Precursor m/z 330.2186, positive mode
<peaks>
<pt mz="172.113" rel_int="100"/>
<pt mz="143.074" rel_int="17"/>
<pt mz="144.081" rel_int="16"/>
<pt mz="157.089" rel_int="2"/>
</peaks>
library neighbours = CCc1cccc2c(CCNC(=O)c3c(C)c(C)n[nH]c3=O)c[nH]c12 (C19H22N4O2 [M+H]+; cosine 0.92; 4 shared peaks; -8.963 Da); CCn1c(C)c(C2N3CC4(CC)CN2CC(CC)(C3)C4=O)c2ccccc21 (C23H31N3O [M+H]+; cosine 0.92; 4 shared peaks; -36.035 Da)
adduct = [M+H]+
neutral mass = 329.2103
candidate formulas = C11H29ClFN7O (+2.2 ppm), C19H27N3O2 (+3.0 ppm), C16H31ClF3N (+4.9 ppm), C14H28ClN7 (+5.6 ppm); 19 CHNOPSFCl formulas within 10 ppm
formula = C19H27N3O2
smiles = CCc1cccc2c(CCNC(=O)NC3CCC(O)CC3)c[nH]c12
instrument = Bruker timsTOF Pro 2
collision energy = 40 eV
ccs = 181.7
